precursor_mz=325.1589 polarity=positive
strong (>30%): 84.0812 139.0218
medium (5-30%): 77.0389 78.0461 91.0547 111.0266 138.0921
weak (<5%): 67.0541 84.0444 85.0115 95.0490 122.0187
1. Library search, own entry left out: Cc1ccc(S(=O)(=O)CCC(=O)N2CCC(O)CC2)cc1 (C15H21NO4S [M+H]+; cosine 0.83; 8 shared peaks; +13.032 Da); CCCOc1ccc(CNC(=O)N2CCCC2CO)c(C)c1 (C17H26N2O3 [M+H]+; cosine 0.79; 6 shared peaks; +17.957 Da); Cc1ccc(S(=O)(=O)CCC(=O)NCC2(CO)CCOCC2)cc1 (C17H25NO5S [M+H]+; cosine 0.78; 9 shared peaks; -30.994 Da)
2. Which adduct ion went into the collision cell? [M+H]+
3. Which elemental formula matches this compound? C16H24N2O3S
4. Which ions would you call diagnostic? 84.0812 = tetrahydropyridinium (piperidine type), 77.0389 = phenyl
5. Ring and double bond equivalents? 6
6. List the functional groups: amide; sulfone; secondary amine; benzene ring; piperidine
7. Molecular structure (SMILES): N(C)C1CCCN(C(=O)CCS(=O)(=O)c2ccc(C)cc2)C1
8. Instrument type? Bruker timsTOF Pro 2
9. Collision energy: 60 eV
10. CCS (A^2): 173.2
